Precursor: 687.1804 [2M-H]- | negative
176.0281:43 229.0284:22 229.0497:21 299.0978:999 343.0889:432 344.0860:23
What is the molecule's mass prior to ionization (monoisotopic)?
344.0943
Formula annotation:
C16H16N4O3S
PRECURSOR_FORMULA:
C32H31N8O6S2-
Structure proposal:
O=C(O)c1occc1CN1CCN(c2ncnc3ccsc23)CC1
Identified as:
3-[(4-{thieno[3,2-d]pyrimidin-4-yl}piperazin-1-yl)methyl]furan-2-carboxylic acid
Which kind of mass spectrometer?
Bruker timsTOF Pro 2
Collision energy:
40 eV
Collision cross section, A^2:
234.4
